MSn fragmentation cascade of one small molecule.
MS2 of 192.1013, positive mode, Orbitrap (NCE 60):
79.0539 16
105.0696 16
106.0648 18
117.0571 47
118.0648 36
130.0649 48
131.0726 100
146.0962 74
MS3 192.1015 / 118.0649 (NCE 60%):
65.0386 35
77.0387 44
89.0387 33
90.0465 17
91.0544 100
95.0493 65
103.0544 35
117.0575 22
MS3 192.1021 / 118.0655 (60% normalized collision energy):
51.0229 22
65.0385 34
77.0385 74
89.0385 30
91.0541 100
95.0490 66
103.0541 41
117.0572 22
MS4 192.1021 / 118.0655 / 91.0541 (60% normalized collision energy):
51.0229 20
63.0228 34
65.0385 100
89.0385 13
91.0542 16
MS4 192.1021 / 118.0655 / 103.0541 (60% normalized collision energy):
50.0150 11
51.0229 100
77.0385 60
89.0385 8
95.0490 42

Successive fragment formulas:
C11H14NO2+, minus C3H6O2 gives C8H8N+, minus CHN gives C7H7+
C11H14NO2+, minus C3H6O2 gives C8H8N+, minus HN gives C8H7+
Q: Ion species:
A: [M+H]+
Q: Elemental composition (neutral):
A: C11H13NO2
Q: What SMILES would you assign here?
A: C(=O)(O)C1CC(C)Nc2ccccc21
